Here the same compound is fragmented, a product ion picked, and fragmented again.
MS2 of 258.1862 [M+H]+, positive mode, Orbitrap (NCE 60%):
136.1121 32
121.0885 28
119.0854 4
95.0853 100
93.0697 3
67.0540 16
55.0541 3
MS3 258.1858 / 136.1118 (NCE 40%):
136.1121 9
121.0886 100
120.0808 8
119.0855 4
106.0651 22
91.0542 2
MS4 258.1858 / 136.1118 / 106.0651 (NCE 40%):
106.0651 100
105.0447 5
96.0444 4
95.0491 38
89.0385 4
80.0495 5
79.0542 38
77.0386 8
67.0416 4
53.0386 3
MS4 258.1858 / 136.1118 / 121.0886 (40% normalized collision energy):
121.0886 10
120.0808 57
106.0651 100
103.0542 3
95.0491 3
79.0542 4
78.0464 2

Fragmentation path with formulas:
C17H24NO+, minus C8H10O gives C9H14N+, minus C2H6 gives C7H8N+
C17H24NO+, minus C8H10O gives C9H14N+, minus CH3 gives C8H11N+
formula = C17H23NO
class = Lipids and lipid-like molecules > Prenol lipids > Monoterpenoids
smiles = Cc1cc(C)c(NC(=O)C2CC3CCC2C3)c(C)c1
